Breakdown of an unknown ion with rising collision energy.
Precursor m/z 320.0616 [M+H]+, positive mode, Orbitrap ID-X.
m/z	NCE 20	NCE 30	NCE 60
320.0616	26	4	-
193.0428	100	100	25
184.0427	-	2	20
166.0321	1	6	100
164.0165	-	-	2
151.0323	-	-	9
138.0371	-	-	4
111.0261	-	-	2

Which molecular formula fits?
C15H14ClN3OS
Tentative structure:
Cc1sc2nc(CNc3ccccc3Cl)[nH]c(=O)c2c1C
Any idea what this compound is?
2-[(2-chloroanilino)methyl]-5,6-dimethylthieno[2,3-d]pyrimidin-4(3H)-one
